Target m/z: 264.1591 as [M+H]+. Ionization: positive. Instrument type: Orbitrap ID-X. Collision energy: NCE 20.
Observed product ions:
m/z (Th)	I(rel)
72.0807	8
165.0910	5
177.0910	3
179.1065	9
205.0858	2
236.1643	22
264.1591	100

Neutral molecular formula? C15H21NO3. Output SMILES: CCCN1CCc2cc(OC)c(OC)cc2CC1=O.
